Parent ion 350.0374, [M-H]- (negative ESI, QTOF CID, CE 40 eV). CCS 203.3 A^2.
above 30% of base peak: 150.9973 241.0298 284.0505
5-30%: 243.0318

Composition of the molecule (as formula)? C15H14ClN3O3S. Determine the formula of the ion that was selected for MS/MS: C15H13ClN3O3S-. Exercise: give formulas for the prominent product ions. 284.0505 C14H10N3O2S-, 150.9973 C6H3N2OS-. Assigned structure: CC(=O)Nc1ccc(Cl)c(C(=O)Nc2nc3c(s2)COCC3)c1.
